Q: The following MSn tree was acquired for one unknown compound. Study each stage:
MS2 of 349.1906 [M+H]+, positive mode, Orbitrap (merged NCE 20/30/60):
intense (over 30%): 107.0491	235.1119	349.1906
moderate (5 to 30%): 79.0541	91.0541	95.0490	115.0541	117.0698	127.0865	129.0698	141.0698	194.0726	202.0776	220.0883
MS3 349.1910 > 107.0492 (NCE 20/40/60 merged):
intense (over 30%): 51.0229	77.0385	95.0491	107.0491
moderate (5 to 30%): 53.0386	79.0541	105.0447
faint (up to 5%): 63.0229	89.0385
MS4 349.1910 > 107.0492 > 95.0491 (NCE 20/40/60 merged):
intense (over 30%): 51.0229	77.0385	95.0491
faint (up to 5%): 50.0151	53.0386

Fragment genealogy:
C22H25N2O2+ -(C15H18N2O)-> C7H7O+ -(C)-> C6H7O+
{"formula": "C22H24N2O2", "smiles": "CN(CCC=C1c2ccccc2COc2ccccc21)C1CCNC1=O"}
